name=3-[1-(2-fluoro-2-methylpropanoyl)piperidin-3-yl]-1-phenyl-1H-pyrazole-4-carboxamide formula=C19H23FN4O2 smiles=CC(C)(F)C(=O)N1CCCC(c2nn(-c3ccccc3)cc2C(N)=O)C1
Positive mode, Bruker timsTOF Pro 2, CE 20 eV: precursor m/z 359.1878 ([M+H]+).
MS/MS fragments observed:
Ion m/z|Abund|ion
236.1194|3|C12H15FN3O+
253.1451|2|C15H17N4+
254.1294|11|C15H16N3O+
294.1607|6|
314.1674|3|C18H21FN3O+
322.1553|100|C19H20N3O2+
339.1828|32|C19H23N4O2+
342.1615|59|C19H21FN3O2+
359.1894|14|C19H24FN4O2+
Ion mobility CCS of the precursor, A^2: 183.7
